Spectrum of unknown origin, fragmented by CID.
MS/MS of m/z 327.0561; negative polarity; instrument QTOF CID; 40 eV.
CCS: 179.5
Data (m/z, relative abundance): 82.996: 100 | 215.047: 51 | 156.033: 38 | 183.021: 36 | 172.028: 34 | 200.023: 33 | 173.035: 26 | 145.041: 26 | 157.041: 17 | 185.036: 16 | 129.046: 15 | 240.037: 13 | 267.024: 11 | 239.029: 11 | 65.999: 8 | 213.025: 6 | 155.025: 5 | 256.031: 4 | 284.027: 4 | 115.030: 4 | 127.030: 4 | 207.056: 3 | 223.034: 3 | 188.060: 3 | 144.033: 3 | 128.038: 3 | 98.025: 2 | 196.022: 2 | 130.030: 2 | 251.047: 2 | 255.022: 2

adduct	[M-H]-
neutral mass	328.0630
precursor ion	C15H11N4O3S-
formula	C15H12N4O3S
rdbe	12
smiles	n1(-c2cccc(NC(=O)c3cccs3)c2)cc(C(=O)OC)nn1
